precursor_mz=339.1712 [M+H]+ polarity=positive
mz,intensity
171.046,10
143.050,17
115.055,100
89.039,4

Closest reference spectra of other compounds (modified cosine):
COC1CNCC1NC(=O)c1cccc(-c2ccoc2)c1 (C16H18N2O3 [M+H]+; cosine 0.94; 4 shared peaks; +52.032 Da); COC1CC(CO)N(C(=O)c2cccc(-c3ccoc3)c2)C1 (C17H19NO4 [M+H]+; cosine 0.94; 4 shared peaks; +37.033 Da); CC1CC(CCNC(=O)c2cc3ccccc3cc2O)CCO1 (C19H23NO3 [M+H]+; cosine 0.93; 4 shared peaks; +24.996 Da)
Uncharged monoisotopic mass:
338.1630
Which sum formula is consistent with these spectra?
C20H22N2O3
Notes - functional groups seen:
amide, lactam, benzene ring, piperidine, furan
Give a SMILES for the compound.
O=C(c1cccc(-c2ccoc2)c1)N1CCC(N2CCCC2=O)CC1
MS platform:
Bruker timsTOF Pro 2
Collision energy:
60 eV
Collision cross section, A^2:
182.9
